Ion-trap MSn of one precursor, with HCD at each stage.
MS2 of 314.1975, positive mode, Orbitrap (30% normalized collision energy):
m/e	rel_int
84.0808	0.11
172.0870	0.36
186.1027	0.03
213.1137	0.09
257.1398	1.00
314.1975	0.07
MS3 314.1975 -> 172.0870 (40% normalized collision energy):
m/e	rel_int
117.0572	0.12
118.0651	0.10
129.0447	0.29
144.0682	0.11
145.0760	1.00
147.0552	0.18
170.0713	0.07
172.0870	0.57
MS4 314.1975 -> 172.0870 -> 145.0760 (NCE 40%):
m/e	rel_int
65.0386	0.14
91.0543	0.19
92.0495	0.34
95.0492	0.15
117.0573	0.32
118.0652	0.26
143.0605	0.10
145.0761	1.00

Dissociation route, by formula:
C17H24N5O+ -(C7H14N2O)-> C10H10N3+ -(CHN)-> C9H9N2+
Question: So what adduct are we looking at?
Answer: [M+H]+
Question: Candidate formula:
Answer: C17H23N5O
Question: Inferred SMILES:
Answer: CN1CCN(c2nc3ccccc3nc2N2CCOCC2)CC1
